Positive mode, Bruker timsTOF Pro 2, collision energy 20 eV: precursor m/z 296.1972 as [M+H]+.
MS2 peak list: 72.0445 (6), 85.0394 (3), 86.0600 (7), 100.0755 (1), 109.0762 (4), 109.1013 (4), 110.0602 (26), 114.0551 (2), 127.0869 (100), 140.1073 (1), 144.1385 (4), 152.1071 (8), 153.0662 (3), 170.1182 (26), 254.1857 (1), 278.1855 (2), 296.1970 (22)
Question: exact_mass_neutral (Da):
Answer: 295.1896
Question: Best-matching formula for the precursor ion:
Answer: C15H26N3O3+
Question: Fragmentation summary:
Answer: 170.1182 C9H16NO2+, 152.1071 C9H14NO+, 127.0869 C6H11N2O+, 110.0602 C6H8NO+, 86.0600 C4H8NO+
Question: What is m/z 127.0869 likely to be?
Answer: C6H11N2O+
Question: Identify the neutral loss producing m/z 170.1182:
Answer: C6H10N2O
Question: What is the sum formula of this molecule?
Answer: C15H25N3O3
Question: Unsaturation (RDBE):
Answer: 5
Question: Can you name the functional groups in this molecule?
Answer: urea
Question: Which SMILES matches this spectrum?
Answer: C(CNC(=O)Nc1c(CC)noc1C)CC1CCCCO1
